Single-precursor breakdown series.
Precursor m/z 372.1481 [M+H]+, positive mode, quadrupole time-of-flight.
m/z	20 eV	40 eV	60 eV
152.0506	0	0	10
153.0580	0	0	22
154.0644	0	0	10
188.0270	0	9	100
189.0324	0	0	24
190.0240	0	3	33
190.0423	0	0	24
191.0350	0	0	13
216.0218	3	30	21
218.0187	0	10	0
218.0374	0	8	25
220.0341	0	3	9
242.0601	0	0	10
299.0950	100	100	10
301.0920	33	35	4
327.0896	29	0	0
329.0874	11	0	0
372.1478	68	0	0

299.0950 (C17H16ClN2O+) dominates at low energy and 188.0270 (C11H7ClN+) at high energy.
1. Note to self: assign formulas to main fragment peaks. 327.0896 C18H16ClN2O2+, 299.0950 C17H16ClN2O+, 218.0374 C12H9ClNO+, 216.0218 C12H7ClNO+, 190.0423 C11H9ClN+, 188.0270 C11H7ClN+, 153.0580 C11H7N+, 152.0506 C11H6N+
2. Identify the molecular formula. C20H22ClN3O2
3. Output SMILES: CCNC(=O)C1(NC(=O)c2cncc(-c3ccc(Cl)cc3)c2)CCCC1
